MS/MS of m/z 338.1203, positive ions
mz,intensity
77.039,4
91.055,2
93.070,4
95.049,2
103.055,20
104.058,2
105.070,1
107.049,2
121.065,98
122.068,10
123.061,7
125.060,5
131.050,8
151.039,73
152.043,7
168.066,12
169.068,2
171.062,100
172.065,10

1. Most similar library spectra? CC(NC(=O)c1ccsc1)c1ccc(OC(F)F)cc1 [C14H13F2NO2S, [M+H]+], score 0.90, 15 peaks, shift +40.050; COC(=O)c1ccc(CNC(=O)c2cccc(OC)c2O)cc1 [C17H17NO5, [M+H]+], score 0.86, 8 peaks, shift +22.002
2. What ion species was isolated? [M+H]+
3. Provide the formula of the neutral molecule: C17H17F2NO4
4. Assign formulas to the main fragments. 171.062 C9H9F2O+; 151.039 C8H7O3+; 121.065 C8H9O+
5. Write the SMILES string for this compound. COc1ccc(C(=O)NC(C)c2ccc(OC(F)F)cc2)c(O)c1
6. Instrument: Bruker timsTOF Pro 2
7. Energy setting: 40 eV
8. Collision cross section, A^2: 179.4
